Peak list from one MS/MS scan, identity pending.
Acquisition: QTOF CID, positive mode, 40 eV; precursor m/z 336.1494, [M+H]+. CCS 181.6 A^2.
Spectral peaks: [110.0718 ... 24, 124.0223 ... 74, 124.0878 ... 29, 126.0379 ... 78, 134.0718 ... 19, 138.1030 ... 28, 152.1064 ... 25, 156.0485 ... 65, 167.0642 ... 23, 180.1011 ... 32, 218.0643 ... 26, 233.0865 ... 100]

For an [M+H]+ ion, the uncharged species has mass 336.1494 - 1.0073 = 335.1421 Da.
Mass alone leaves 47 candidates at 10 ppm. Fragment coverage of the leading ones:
C15H21N5O2S +1.6 ppm, 100%
C12H22FN5O3S -1.8 ppm, 76%
C12H25N5O2S2 -8.5 ppm, 72%
The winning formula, C15H21N5O2S, shows a +1.6 ppm deviation and RDBE 8.
Top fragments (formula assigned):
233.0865 C11H13N4S+, loss of C4H9NO2
156.0485 C7H10NOS+, loss of C8H12N4O
138.1030 C7H12N3+, loss of C8H10N2O2S
126.0379 C6H8NS+, loss of C9H14N4O2
124.0878 C6H10N3+, loss of C9H12N2O2S
124.0223 C6H6NS+, loss of C9H16N4O2
110.0718 C5H8N3+, loss of C10H14N2O2S
Substructure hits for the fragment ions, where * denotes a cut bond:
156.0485 *Cc1csc(C(C)OC)n1
126.0379 *Cc1csc(C(*)C)n1
124.0878 *CCN(*)c1cnn(C)c1
124.0223 *Cc1csc(C(*)C)n1
Record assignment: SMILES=COC(C)c1nc(CN2CCN(c3cnn(C)c3)C(=O)C2)cs1; formula=C15H21N5O2S
